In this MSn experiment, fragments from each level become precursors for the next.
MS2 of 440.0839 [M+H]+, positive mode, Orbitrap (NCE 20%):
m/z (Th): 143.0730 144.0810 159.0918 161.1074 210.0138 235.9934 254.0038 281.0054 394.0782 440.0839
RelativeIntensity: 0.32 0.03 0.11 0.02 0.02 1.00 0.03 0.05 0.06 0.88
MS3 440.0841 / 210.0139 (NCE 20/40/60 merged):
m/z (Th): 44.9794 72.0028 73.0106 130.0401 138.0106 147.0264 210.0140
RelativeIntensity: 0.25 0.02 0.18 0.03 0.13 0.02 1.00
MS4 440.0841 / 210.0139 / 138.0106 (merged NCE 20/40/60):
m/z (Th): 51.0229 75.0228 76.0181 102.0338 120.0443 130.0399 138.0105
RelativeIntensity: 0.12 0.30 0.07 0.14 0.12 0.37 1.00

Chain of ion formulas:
C22H19ClN3O3S+, minus C12H10N2O3 gives C10H9ClNS+
Suggest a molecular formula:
C22H18ClN3O3S
Elucidated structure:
Cc1nc(-c2ccccc2Cl)sc1C(=O)NC(Cc1c[nH]c2ccccc12)C(=O)O
